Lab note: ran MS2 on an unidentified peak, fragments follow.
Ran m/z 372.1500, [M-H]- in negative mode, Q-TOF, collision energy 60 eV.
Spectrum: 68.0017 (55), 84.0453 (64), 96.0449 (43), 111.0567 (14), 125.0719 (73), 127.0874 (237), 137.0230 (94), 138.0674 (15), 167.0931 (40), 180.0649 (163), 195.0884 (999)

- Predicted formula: C18H23N5O2S
- Write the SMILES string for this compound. CC1C(=O)N(C)CCN1C(=O)Nc1nnc(C(C)(C)c2ccccc2)s1
